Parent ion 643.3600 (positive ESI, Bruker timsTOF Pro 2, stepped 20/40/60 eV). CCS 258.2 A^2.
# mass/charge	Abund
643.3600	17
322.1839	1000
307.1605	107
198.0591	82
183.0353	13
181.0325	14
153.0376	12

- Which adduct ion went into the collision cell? [2M+H]+
- Candidate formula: C18H27NO2S
- Give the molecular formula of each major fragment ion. 322.1839 C18H28NO2S+; 307.1605 C17H25NO2S+; 198.0591 C9H12NO2S+
- Functional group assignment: amide, benzene ring
- Deduced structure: CS(=O)c1ccc(CC(=O)NCC2(C)CCCCCC2)cc1
- Assigned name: 2-(4-methanesulfinylphenyl)-N-[(1-methylcycloheptyl)methyl]acetamide
